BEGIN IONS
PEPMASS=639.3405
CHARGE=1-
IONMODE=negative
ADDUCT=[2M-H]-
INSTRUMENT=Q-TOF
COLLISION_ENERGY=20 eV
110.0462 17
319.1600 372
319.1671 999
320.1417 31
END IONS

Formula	C17H24N2O4
Smiles	CCOCC1CCCN(C(=O)NCc2ccc(C(=O)O)cc2)C1
